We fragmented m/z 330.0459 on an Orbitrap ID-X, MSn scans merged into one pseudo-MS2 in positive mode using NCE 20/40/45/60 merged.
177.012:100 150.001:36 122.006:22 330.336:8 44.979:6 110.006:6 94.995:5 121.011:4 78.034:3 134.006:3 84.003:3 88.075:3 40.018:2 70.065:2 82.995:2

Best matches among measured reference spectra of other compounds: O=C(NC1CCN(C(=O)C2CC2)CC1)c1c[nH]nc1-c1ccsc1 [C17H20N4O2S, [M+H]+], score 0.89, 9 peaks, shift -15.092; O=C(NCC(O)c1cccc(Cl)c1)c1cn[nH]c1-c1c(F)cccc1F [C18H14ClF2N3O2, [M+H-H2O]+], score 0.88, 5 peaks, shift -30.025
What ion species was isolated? [M+H-H2O]+
Formulas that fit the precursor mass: C13H18Cl2F3NS (+0.8 ppm), C16H14ClN3O2S (-1.0 ppm), C16H11ClF5N (-2.4 ppm), C10H16Cl2F5NO2 (+3.9 ppm), C13H14FNO7S (+4.9 ppm); 55 CHNOPSFCl formulas within 5 ppm
Composition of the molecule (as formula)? C16H14ClN3O2S
What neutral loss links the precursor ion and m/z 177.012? C8H8ClN
2D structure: [nH]1ncc(C(=O)NCC(O)c2cccc(Cl)c2)c1-c1ccsc1
